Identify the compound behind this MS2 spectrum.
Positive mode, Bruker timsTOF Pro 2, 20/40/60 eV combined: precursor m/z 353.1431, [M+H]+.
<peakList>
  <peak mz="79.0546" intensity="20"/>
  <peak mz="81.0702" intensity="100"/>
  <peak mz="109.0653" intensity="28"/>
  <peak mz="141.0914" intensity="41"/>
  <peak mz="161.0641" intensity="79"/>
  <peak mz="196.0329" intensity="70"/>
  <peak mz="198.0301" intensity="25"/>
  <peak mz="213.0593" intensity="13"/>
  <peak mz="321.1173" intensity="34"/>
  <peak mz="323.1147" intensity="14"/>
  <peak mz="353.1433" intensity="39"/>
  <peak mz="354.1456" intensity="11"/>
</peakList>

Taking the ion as [M+H]+, the neutral mass is 353.1431 - 1.0073 = 352.1358 Da.
76 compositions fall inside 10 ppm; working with C18H22ClFN2O2 (+1.2 ppm; RDBE 8).
So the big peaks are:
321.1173 C17H19ClFN2O+, loss of methanol (CH4O)
196.0329 C10H8ClFN+, loss of C8H15NO2
161.0641 C10H8FN+, loss of C8H15ClNO2
141.0914 C8H13O2+, loss of C10H10ClFN2
109.0653 C7H9O+, loss of C11H14ClFN2O
81.0702 C6H9+, loss of C12H14ClFN2O2
79.0546 C6H7+, loss of C12H16ClFN2O2
Compound: COC1CCCC(C(=O)NCCc2c[nH]c3cc(F)c(Cl)cc23)C1; Formula: C18H22ClFN2O2
